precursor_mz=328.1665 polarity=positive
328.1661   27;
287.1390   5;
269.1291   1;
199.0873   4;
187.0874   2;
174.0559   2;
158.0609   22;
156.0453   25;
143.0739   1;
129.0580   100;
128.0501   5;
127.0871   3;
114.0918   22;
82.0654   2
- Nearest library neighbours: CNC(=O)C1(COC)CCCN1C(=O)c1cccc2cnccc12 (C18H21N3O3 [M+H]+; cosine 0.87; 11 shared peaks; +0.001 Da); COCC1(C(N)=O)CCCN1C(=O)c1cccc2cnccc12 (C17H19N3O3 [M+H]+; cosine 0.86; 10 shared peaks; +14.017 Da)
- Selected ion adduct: [M+H]+
- Exact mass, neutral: 327.1583
- Possible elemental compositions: C15H22FN3O4 (-0.6 ppm), C18H21N3O3 (+2.8 ppm), C13H22ClN7O (+5.5 ppm), C13H27F2N3S2 (-6.8 ppm); 35 CHNOPSFCl formulas within 10 ppm
- State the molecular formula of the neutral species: C18H21N3O3
- Determine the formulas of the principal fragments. 158.0609 C10H8NO+, 156.0453 C10H6NO+, 129.0580 C9H7N+, 128.0501 C9H6N+, 114.0918 C6H12NO+
- Neutral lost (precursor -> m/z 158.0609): C8H14N2O2
- Detected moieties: amide; methoxy; benzene ring; pyridine; pyrrolidine
- Output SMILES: CNC(=O)C1(COC)CCCN1C(=O)c1ccc2ncccc2c1
- Which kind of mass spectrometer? Bruker timsTOF Pro 2
- CE: 40 eV
- Collision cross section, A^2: 184.7
